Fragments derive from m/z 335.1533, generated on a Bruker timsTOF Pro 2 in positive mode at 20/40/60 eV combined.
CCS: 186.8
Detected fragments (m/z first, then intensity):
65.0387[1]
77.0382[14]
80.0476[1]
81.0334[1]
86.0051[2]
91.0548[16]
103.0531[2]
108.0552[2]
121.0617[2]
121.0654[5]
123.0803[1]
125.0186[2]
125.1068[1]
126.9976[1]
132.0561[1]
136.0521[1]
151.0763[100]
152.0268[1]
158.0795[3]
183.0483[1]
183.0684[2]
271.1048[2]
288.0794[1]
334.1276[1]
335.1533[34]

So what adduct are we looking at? [M+H]+. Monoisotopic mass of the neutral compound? 334.1463. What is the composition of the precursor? C16H23N4O2S+. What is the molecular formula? C16H22N4O2S. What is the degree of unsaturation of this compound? 8. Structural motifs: methoxy, tertiary amine, aniline nitrogen, benzene ring, piperazine. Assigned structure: COc1cc(CN2CCN(c3nc(C)ns3)CC2)cc(OC)c1.
